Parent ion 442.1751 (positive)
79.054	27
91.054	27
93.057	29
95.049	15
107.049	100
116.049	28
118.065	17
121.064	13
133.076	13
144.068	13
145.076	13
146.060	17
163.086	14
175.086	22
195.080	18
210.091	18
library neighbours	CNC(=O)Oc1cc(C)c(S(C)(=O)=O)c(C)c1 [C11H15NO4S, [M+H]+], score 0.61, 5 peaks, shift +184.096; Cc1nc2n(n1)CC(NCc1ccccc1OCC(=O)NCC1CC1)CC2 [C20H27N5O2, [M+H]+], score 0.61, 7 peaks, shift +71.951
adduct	[M+H]+
neutral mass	441.1689
formula	C26H23N3O4
fragments	116.049 C8H6N+, 107.049 C7H7O+, 79.054 C6H7+
name	N'-{4-methoxy-3-[(8-quinolinyloxy)methyl]benzylidene}-2-phenoxyacetohydrazide
smiles	c1ccc(OCc2cc(C=NNC(=O)COc3ccccc3)ccc2OC)c2ncccc12
instrument	Orbitrap ID-X
collision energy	60% (normalized)
